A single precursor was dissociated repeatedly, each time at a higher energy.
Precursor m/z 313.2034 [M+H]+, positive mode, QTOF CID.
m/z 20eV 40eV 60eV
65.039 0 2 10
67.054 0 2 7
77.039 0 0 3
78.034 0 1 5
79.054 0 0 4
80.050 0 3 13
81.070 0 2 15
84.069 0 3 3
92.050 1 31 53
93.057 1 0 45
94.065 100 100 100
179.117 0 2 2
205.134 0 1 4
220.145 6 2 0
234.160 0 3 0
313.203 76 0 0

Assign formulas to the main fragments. 94.065 C6H8N+, 93.057 C6H7N+, 92.050 C6H6N+, 81.070 C6H9+, 80.050 C5H6N+, 65.039 C5H5+. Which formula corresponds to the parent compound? C18H24N4O. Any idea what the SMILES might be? N#CC1(C(=O)N2CCN(Cc3cccnc3)CC2)CCCCC1.
